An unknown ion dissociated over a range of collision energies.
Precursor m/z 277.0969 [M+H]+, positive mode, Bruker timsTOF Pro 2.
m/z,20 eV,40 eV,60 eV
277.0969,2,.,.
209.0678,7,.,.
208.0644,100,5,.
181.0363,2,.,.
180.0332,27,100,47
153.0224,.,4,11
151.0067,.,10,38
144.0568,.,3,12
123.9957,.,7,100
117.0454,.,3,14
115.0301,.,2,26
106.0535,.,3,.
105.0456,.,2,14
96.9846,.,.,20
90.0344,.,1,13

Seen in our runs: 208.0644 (C10H11ClN3+) tops the low-energy scan, 123.9957 (C6H3ClN+) tops the high-energy scan.
Assigned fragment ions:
208.0644 C10H11ClN3+, 180.0332 C8H7ClN3+, 153.0224 C7H6ClN2+, 151.0067 C7H4ClN2+, 123.9957 C6H3ClN+, 117.0454 C7H5N2+, 105.0456 C6H5N2+, 90.0344 C6H4N+
Formula:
C12H13ClN6
Connectivity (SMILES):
C(CNc1nc(C)c(C#N)cc1Cl)Cn1ccnn1
